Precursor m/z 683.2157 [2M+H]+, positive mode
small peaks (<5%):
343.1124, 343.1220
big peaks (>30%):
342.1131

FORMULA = C14H19N3O5S
INSTRUMENT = Bruker timsTOF Pro 2
COLLISION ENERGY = 20 eV
CCS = 241.6
